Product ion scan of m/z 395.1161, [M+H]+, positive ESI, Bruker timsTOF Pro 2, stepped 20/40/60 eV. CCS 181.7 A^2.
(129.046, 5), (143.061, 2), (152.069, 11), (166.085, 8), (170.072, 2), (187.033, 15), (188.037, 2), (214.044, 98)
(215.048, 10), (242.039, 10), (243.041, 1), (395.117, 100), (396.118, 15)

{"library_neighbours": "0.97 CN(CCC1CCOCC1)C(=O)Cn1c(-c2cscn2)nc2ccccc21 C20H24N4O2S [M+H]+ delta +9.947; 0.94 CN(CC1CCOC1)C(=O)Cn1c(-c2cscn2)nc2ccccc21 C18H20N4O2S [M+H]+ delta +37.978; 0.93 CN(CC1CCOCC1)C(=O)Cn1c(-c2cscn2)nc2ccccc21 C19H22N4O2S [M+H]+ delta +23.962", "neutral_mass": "394.1075", "candidate_formulas": "C15H19ClN8OS (-0.7 ppm), C23H14F4N2 (-1.2 ppm), C18H17F3N4OS (+3.3 ppm); 188 CHNOPSFCl formulas within 10 ppm", "formula": "C18H17F3N4OS", "groups": "amide, benzene ring, piperidine, imidazole, thiazole, trifluoromethyl", "smiles": "O=C(Cn1c(-c2cscn2)nc2ccccc21)N1CCCC(C(F)(F)F)C1"}
